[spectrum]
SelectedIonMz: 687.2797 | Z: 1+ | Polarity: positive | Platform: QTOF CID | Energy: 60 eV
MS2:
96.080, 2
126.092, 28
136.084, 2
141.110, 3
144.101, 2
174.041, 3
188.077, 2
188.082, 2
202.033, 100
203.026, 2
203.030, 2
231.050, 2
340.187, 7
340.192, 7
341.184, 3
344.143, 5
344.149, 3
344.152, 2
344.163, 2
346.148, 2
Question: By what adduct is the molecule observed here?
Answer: [2M+H]+
Question: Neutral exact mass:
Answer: 343.1354
Question: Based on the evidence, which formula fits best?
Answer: C18H21N3O2S
Question: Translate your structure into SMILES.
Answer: Cc1nc(-c2ccc(C(=O)N3CC(N4CCOCC4)C3)cc2)cs1
